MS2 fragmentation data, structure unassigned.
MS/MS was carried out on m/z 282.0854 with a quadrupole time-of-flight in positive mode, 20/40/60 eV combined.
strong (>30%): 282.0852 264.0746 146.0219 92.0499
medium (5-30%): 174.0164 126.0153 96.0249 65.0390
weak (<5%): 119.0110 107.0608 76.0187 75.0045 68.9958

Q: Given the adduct [M+H]+, what is the neutral mass? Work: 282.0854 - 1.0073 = 281.0781 Da.
Accurate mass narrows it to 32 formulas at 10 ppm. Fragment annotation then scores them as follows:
C8H8FN9O2 -1.3 ppm, 100%
C13H10F3N3O +1.9 ppm, 100%
C10H11F4N3O2 -2.2 ppm, 100%
C11H15F3NO2P -4.0 ppm, 100%
Coverage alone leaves C13H10F3N3O and C8H8FN9O2 tied. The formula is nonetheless C13H10F3N3O (+1.9 ppm, RDBE 9).
Diagnostic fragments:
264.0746 C13H9F3N3+, loss of water (H2O)
174.0164 C7H3F3NO+, loss of C6H8N2
146.0219 C6H3F3N+, loss of C7H8N2O
126.0153 C6H2F2N+, loss of C7H9FN2O
92.0499 C6H6N+, loss of C7H5F3N2O
Cleaved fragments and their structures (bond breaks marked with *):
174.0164 *C(=O)c1ccc(C(F)(F)F)nc1
146.0219 *c1ccc(C(F)(F)F)nc1
92.0499 *Cc1ccccn1
The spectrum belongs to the C13H10F3N3O compound c1(C(F)(F)F)ccc(C(=O)NCc2ccccn2)cn1.
